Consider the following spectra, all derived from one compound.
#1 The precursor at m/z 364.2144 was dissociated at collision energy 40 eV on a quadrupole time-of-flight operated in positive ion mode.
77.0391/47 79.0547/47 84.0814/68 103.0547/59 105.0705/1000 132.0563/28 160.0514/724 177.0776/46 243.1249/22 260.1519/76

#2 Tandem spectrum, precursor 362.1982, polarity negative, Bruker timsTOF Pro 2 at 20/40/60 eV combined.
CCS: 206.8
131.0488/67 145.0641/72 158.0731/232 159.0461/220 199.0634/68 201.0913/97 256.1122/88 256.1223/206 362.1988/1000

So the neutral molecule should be 363.2071 from 364.2144 as [M+H]+, 363.2055 from 362.1982 as [M-H]-.
1. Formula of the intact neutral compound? C21H25N5O
2. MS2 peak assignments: from the [M-H]- precursor, 256.1223 C13H14N5O-, 201.0913 C11H11N3O-, 199.0634 C10H7N4O-, 159.0461 C8H5N3O-
3. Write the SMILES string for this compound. Cc1[nH]nc2ncc(C(=O)NC3CCN(C(C)c4ccccc4)CC3)cc12
4. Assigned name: 3-methyl-N-[1-(1-phenylethyl)piperidin-4-yl]-2H-pyrazolo[3,4-b]pyridine-5-carboxamide
